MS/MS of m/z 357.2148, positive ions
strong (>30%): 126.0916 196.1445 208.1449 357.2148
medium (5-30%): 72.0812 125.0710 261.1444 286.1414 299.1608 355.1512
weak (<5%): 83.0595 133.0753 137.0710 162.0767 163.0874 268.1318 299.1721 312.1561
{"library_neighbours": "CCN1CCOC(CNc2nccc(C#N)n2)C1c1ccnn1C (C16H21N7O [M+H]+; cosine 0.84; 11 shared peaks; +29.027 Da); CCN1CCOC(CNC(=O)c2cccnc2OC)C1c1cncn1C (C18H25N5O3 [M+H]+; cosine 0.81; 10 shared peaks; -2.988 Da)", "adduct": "[M+H]+", "formula": "C17H24N8O", "fragments": "286.1414 C13H16N7O+; 208.1449 C11H18N3O+; 196.1445 C10H18N3O+; 126.0916 C7H12NO+; 125.0710 C6H9N2O+", "smiles": "CCN1CCOC(CNc2ncnc3c2cnn3C)C1c1cncn1C", "instrument": "Bruker timsTOF Pro 2", "collision_energy": "20 eV", "ccs": "181.5"}
